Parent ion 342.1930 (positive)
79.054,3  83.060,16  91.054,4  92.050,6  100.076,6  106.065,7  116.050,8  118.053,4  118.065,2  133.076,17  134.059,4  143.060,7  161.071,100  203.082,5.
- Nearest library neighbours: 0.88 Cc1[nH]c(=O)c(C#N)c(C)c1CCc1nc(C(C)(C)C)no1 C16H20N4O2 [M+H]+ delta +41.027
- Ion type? [M+H]+
- Which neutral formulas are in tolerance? C10H25ClFN9O (+0.8 ppm), C18H23N5O2 (+1.6 ppm), C15H27ClF3N3 (+3.4 ppm), C15H27N5O2S (-8.3 ppm), C16H33Cl2NO2 (-9.1 ppm); 32 CHNOPSFCl formulas within 10 ppm
- Molecular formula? C18H23N5O2
- Label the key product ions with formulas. 161.071 C9H9N2O+, 143.060 C9H7N2+, 133.076 C8H9N2+, 116.050 C8H6N+, 106.065 C7H8N+, 100.076 C5H10NO+, 92.050 C6H6N+, 83.060 C4H7N2+
- Candidate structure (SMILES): Cc1[nH]c(=O)c(C#N)c(C)c1CCC(=O)NCCCn1ccnc1C
- MS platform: Bruker timsTOF Pro 2
- Which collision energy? 60 eV
- Collision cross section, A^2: 171.4
